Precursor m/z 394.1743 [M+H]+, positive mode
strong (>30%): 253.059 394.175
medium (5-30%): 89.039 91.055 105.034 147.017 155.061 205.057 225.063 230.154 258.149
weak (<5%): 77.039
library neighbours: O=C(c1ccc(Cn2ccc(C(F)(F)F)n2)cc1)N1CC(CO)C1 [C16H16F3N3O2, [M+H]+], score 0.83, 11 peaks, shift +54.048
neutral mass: 393.1664
formula: C20H22F3N3O2
groups: amide; alcohol; benzene ring; pyrrolidine; pyrazole; trifluoromethyl
smiles: O=C(c1ccc(Cn2ccc(C(F)(F)F)n2)cc1)N1CCC2(CO)CCCC12
instrument: Bruker timsTOF Pro 2
collision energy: 20/40/60 eV combined
ccs: 197.6
